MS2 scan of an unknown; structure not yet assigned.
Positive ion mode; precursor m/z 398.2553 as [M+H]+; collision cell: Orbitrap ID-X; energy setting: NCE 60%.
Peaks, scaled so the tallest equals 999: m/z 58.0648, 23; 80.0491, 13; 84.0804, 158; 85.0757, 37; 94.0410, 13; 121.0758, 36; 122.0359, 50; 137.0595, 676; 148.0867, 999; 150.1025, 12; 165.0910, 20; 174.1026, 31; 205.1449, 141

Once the [M+H]+ adduct is accounted for, M = 398.2553 - 1.0073 = 397.2480 Da.
Of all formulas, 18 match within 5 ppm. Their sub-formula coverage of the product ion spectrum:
C22H31N5O2 +0.6 ppm, 100%
C19H32FN5O3 -2.3 ppm, 100%
C17H32ClN9 +2.8 ppm, 99%
C20H36N3O3P -3.5 ppm, 94%
Coverage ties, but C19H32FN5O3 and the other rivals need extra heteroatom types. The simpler C22H31N5O2 is right (+0.6 ppm; RDBE 10).
Diagnostic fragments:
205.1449 C11H17N4+, loss of C11H15NO2
148.0867 C8H10N3+, loss of C14H22N2O2
137.0595 C8H9O2+, loss of C14H23N5
85.0757 C4H9N2+, loss of C18H23N3O2
84.0804 C5H10N+, loss of C17H22N4O2
Which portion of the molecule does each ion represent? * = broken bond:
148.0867 *CN1CCc2nc(*)ncc2C1
85.0757 *N1CCN(*)CC1
84.0804 *CCN(C)CC*
Conclusion: 1-{6-[(4-ETHOXY-3-METHOXYPHENYL)METHYL]-5H,6H,7H,8H-PYRIDO[4,3-D]PYRIMIDIN-2-YL}-4-METHYLPIPERAZINE, C22H31N5O2, CCOc1ccc(CN2CCc3nc(N4CCN(C)CC4)ncc3C2)cc1OC.
Which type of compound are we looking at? Diazinanes / Piperazines
